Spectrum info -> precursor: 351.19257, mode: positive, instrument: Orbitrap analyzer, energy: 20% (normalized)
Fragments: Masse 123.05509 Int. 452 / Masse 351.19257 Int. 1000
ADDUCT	[M+H]+
FORMULA	C19H22N6O
GROUPS	amide; benzene ring; piperidine; pyrazole
SMILES	C(=O)(c1cc(C)n(C)n1)N1CCC(c2nc(-c3ccccc3)n[nH]2)CC1
